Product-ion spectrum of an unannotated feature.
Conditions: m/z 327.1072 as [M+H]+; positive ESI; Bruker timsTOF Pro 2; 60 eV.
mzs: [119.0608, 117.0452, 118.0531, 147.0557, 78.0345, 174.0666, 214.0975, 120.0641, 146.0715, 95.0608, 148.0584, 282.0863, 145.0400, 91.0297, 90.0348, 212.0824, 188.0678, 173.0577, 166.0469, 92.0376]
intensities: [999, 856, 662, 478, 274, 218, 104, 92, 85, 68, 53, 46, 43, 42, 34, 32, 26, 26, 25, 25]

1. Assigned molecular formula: C14H13F3N4O2
2. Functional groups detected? amide, pyridine, pyrrolidine, imidazole, trifluoromethyl
3. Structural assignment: NC(=O)C1CN(C(=O)c2ccc3nccn3c2)CC1C(F)(F)F
4. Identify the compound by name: (3S,4S)-1-{imidazo[1,2-a]pyridine-6-carbonyl}-4-(trifluoromethyl)pyrrolidine-3-carboxamide
